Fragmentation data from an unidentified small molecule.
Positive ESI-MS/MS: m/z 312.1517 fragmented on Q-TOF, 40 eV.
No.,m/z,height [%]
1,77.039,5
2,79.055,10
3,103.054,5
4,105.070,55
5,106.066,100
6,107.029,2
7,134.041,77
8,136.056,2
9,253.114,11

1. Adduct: [M+H]+
2. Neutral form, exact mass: 311.1434
3. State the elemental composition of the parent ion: C18H19FN3O+
4. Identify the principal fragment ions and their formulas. 253.114 C16H14FN2+, 134.041 C8H5FN+, 105.070 C8H9+, 103.054 C8H7+, 79.055 C6H7+
5. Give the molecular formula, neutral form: C18H18FN3O
6. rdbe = 11
7. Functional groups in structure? amide; tertiary amine; nitrile; benzene ring; aryl fluoride
8. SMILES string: CN(Cc1ccc(F)c(C#N)c1)C(CC(N)=O)c1ccccc1
9. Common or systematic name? 3-{[(3-cyano-4-fluorophenyl)methyl](methyl)amino}-3-phenylpropanamide
